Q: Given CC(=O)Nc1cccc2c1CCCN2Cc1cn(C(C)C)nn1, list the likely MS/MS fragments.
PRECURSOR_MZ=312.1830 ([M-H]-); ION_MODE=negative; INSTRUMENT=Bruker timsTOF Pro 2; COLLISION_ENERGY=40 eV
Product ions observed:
strong (>30%): 189.104 [C11H13N2O-] 147.093 [C9H11N2-] 145.077 [C9H9N2-] 187.087 [C11H11N2O-] 188.095 198.104 [C12H12N3-] 157.077 [C10H9N2-] 240.113 143.061 [C9H7N2-] 171.093 [C11H11N2-] 185.072 [C11H9N2O-]
medium (5-30%): 144.068 [C9H8N2-] 131.061 [C8H7N2-] 130.054 [C8H6N2-] 212.082
